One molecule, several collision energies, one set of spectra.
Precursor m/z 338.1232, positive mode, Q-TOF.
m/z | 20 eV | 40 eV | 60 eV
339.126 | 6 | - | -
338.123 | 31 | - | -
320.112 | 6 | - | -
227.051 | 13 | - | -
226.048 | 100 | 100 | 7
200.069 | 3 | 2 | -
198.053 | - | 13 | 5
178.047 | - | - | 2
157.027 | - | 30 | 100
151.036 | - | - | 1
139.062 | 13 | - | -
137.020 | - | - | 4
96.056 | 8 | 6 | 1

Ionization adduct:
[M+H]+
Label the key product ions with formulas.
226.048 C11H7F3NO+; 198.053 C10H7F3N+; 139.062 C5H7N4O+
Which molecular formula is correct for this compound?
C15H14F3N5O
Deduced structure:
Cc1nc(CNC(=O)c2cc3cc(C(F)(F)F)ccc3n2C)n[nH]1
